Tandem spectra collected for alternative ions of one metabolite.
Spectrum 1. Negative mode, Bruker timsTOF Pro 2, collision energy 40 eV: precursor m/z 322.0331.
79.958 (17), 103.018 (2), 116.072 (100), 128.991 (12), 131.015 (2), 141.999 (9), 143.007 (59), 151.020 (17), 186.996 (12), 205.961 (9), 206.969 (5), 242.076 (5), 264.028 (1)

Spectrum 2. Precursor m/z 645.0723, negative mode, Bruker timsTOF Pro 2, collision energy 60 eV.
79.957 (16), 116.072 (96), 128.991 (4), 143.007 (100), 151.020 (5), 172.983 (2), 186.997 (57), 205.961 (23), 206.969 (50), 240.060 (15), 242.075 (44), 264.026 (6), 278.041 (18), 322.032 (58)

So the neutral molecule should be 323.0404 from 322.0331 as [M-H]-, 323.0398 from 645.0723 as [2M-H]-.
FORMULA	C12H15ClFNO4S
FRAGMENTS	from the [2M-H]- precursor, 206.969 C7H5ClFO2S-; 143.007 C7H5ClF-; 128.991 C6H3ClF-; 116.072 C5H10NO2-; 79.957 O3S-
SMILES	CCCN(CC(=O)O)S(=O)(=O)Cc1ccc(F)c(Cl)c1
